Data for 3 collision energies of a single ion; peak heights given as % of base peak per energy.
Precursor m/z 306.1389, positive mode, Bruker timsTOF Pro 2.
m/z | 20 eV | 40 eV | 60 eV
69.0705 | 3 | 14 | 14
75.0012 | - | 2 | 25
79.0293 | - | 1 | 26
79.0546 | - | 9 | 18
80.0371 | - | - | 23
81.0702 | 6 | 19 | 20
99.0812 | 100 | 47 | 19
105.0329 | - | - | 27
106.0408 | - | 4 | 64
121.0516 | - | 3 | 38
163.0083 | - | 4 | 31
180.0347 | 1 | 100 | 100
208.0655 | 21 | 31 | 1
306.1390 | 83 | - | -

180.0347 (C6H6N5S+) becomes the base peak at high energy, while 99.0812 (C6H11O+) holds that role at low energy.
1. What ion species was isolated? [M+H]+
2. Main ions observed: 208.0655 C8H10N5S+, 180.0347 C6H6N5S+, 163.0083 C6H3N4S+, 99.0812 C6H11O+, 81.0702 C6H9+, 80.0371 C4H4N2+, 79.0546 C6H7+, 79.0293 C4H3N2+
3. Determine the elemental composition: C14H19N5OS
4. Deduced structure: CCn1c(SCC2CCOCC2)nnc1-c1cnccn1
